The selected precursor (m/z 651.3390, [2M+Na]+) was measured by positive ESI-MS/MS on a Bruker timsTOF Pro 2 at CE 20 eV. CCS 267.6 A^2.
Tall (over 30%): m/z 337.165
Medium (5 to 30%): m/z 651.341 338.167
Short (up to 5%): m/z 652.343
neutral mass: 314.1743
formula: C17H22N4O2
fragments: 337.165 C17H22N4NaO2+
